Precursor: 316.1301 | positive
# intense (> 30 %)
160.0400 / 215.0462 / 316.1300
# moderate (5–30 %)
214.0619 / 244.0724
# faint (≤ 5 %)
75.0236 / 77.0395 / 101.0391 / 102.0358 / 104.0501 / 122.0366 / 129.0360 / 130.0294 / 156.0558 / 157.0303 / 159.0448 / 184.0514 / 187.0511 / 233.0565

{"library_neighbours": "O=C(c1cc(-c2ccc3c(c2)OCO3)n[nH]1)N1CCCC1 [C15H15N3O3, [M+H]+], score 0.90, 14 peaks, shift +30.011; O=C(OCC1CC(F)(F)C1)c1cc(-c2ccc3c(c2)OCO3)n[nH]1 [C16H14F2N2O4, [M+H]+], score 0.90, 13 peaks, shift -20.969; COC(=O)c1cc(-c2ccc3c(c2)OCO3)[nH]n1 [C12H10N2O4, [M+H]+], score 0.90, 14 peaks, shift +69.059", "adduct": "[M+H]+", "neutral_mass": "315.1219", "candidate_formulas": "C16H17N3O4 (+2.9 ppm), C13H21ClF3NO2 (+4.9 ppm), C7H16F3N9S (+8.5 ppm); 44 CHNOPSFCl formulas within 10 ppm", "formula": "C16H17N3O4", "precursor_ion": "C16H18N3O4+", "smiles": "N(CC1(C)COC1)C(=O)c1cc(-c2ccc3c(c2)OCO3)n[nH]1", "instrument": "Bruker timsTOF Pro 2", "collision_energy": "stepped 20/40/60 eV", "ccs": "177.2"}
